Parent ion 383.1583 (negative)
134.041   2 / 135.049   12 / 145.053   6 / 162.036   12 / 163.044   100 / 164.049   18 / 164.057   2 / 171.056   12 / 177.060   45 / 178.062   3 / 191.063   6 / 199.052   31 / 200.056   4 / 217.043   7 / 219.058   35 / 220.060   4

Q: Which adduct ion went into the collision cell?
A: [M-H]-
Q: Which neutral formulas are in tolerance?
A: C10H25F4N6O3P (-1.6 ppm), C22H22F2N2O2 (+1.7 ppm), C17H20F4N6 (-7.8 ppm); 95 CHNOPSFCl formulas within 10 ppm
Q: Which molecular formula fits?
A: C22H22F2N2O2
Q: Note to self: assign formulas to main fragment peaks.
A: 219.058 C11H8FN2O2-; 199.052 C11H7N2O2-; 177.060 C10H8FNO-; 171.056 C10H7N2O-; 163.044 C9H6FNO-; 162.036 C9H5FNO-; 145.053 C9H7NO-; 135.049 C8H6FN-
Q: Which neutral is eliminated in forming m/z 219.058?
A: C11H13F
Q: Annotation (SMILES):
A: c1(C2(CNC(=O)c3cc4c(cc3F)NC(=O)CC4)CCCC2)ccc(F)cc1
Q: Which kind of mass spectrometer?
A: Bruker timsTOF Pro 2
Q: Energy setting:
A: 60 eV
Q: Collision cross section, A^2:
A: 200.3
